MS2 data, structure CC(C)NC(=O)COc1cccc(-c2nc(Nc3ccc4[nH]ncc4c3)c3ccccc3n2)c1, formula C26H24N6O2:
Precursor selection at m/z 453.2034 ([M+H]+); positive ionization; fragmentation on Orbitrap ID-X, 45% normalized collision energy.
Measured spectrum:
STRONG, > 30 %: m/z 325.134; 338.140; 353.129; 354.137; 366.137; 453.206
MEDIUM, 5–30 %: m/z 72.081; 221.072; 336.128; 352.121; 394.132; 411.159
